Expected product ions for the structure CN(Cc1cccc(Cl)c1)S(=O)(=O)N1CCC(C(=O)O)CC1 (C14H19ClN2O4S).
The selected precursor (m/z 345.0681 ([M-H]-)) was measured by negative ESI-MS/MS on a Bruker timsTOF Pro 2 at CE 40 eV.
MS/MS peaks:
63.9619 (10), 64.9702 (10), 79.9572 (7), 79.9807 (5), 110.0612 (12), 128.0721 (100), 148.0437 (52), 190.0182 (6)
CCS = 178.2
